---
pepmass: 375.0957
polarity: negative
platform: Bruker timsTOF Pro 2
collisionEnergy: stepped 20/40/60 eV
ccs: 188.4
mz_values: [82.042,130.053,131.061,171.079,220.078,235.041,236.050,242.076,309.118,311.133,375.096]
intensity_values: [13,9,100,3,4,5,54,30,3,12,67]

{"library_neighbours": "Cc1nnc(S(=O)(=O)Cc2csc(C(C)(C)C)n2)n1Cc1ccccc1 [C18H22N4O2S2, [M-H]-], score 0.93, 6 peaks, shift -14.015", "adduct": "[M-H]-", "formula": "C17H20N4O2S2", "fragments": "236.050 C10H10N3O2S-; 235.041 C10H9N3O2S-; 82.042 C3H4N3-", "groups": "sulfone, benzene ring, thiazole", "smiles": "CCCc1nc(CS(=O)(=O)c2nnc(C)n2Cc2ccccc2)cs1", "name": "4-benzyl-3-methyl-5-[(2-propyl-1,3-thiazol-4-yl)methanesulfonyl]-4H-1,2,4-triazole"}
